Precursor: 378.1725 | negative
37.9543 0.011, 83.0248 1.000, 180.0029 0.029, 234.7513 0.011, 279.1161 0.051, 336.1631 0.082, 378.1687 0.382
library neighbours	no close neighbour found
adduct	[M-H]-
formula	C16H25N7O2S
fragments	336.1631 C14H22N7OS-; 83.0248 C3H3N2O-
smiles	Cc1nc(CN2CCN(CC(=O)Nc3nnc(C(C)(C)C)s3)CC2)no1
instrument	Bruker timsTOF Pro 2
collision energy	20/40/60 eV combined
ccs	250.1
